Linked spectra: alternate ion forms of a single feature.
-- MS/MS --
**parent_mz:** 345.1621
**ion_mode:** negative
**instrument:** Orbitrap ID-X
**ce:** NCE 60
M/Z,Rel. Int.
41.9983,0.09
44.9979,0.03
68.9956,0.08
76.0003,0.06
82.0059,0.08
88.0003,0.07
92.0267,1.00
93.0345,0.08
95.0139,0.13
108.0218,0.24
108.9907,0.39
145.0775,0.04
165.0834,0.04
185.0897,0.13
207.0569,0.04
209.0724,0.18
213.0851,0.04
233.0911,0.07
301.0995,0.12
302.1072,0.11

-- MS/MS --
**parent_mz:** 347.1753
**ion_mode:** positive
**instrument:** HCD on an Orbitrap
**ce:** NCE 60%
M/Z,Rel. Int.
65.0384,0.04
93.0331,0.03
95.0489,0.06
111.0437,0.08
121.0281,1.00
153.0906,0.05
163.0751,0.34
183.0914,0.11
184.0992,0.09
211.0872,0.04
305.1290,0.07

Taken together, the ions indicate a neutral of 346.1694 from 345.1621 as [M-H]-, 346.1680 from 347.1753 as [M+H]+.
- Composition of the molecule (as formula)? C22H22N2O2
- Which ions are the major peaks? from the [M+H]+ precursor, 305.1290 C19H17N2O2+, 184.0992 C12H12N2+, 183.0914 C12H11N2+, 163.0751 C10H11O2+, 121.0281 C7H5O2+
- SMILES: CCCOc1cccc(C(=O)Nc2ccc(Cc3ccncc3)cc2)c1
